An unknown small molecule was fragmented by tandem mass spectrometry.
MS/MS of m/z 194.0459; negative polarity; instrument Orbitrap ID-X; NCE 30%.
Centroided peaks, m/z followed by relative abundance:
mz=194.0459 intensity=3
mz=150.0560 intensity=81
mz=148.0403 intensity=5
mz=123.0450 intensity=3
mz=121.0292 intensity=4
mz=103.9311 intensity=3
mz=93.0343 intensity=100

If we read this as [M-H]-, the neutral should be 194.0459 + 1.0073 = 195.0532 Da.
At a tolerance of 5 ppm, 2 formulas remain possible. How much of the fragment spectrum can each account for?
C9H9NO4 +0.1 ppm, 99%
C7H11F2NOS +1.2 ppm, 51%
Unlike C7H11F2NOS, C9H9NO4 can explain m/z 150.0560, namely as C8H8NO2-.
The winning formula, C9H9NO4, shows a +0.1 ppm deviation and RDBE 6.
Assigned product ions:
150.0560 C8H8NO2-, loss of carbon dioxide (CO2)
148.0403 C8H6NO2-, loss of formic acid (or H2O + CO) (CH2O2)
121.0292 C7H5O2-, loss of C2H3NO2
93.0343 C6H5O-, loss of C3H3NO3
Is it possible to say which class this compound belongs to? Benzoic acids and derivatives
Compound: 3-hydroxyhippuric acid. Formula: C9H9NO4. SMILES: O=C(O)CNC(=O)c1cccc(O)c1.
